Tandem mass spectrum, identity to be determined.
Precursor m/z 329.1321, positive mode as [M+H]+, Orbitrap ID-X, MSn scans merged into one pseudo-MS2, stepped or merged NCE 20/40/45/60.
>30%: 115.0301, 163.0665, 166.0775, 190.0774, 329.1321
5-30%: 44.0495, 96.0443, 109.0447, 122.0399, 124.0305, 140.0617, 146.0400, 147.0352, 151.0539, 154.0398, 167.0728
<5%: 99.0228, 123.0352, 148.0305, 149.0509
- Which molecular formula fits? C16H14F2N6
- Resolved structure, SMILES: Fc1cnc(N2CCN(c3ncnc4ccc(F)cc34)CC2)nc1
